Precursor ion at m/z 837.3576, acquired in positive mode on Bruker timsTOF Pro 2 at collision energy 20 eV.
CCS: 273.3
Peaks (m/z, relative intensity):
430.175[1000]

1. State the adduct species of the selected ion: [2M+Na]+
2. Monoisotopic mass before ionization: 407.1845
3. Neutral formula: C23H25N3O4
4. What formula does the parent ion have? C46H50N6NaO8+
5. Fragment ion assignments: 430.175 C23H25N3NaO4+
